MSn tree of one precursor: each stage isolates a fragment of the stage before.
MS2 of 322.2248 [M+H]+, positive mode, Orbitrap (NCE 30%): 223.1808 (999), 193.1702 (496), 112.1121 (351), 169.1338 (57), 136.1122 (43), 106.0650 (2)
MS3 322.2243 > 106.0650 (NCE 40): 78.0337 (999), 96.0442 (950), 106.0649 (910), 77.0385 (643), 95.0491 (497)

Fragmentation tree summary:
C16H28N5O2+ -(C9H20N4O2)-> C7H8N+
{"formula": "C16H27N5O2", "smiles": "CC(C)N1CCCC(N2CCCC(n3cc(CO)nn3)C2)C1=O"}
